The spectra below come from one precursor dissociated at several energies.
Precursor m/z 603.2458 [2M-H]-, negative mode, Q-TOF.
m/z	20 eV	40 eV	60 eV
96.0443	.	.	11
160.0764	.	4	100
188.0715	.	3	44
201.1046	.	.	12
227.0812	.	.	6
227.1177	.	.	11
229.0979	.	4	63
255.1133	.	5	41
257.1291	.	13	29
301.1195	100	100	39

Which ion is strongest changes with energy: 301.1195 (C16H17N2O4-) at the low end, 160.0764 (C10H10NO-) at the high end.
{"fragments": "301.1195 C16H17N2O4-; 257.1291 C15H17N2O2-; 255.1133 C15H15N2O2-; 229.0979 C13H13N2O2-; 227.1177 C14H15N2O-; 201.1046 C12H13N2O-; 188.0715 C11H10NO2-; 160.0764 C10H10NO-", "formula": "C16H18N2O4", "smiles": "O=C(O)C1CCCN1C(=O)c1ccc(N2CCCC2=O)cc1"}
